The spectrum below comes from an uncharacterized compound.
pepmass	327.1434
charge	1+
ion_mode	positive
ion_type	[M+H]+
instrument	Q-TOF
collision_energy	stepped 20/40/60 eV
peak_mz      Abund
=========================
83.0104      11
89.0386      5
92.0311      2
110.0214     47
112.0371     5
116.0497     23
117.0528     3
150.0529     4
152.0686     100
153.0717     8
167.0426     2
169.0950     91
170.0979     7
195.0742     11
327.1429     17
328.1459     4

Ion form [M+H]+; neutral M computed as 327.1434 - 1.0073 = 326.1361.
For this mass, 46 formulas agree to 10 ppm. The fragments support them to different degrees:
C10H15FN10O2 -0.7 ppm, 99%
C15H17F3N4O +2.1 ppm, 99%
C12H18N6O5 +6.9 ppm, 99%
Candidates C15H17F3N4O and C12H18N6O5 share identical fragment coverage; final call C15H17F3N4O (+2.1 ppm, RDBE 8).
Sub-formulas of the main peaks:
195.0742 C7H10F3N2O+, loss of C8H8N2
169.0950 C6H12F3N2+, loss of C9H6N2O
152.0686 C6H9F3N+, loss of C9H9N3O
150.0529 C6H7F3N+, loss of C9H11N3O
116.0497 C8H6N+, loss of C7H12F3N3O
112.0371 C3H5F3N+, loss of C12H13N3O
110.0214 C3H3F3N+, loss of C12H15N3O
89.0386 C7H5+, loss of C8H13F3N4O
83.0104 C2H2F3+, loss of C13H16N4O
Substructure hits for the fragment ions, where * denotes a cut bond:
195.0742 *C(=O)NC1CCN(CC(F)(F)F)C1
169.0950 *NC1CCN(CC(F)(F)F)C1
152.0686 *C1CCN(CC(F)(F)F)C1
150.0529 *C1CCN(CC(F)(F)F)C1
The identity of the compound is N1(CC(F)(F)F)CCC(NC(=O)NCc2cccc(C#N)c2)C1, formula C15H17F3N4O.
